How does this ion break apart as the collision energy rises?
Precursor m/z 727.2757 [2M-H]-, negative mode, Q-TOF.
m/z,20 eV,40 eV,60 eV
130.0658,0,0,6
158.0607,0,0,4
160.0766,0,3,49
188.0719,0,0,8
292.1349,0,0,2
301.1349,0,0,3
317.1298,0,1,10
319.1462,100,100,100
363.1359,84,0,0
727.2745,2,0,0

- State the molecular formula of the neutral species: C21H20N2O4
- Structure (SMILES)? O=C1CCCc2cc(C(=O)N3CCc4ccccc4C3C(=O)O)ccc2N1
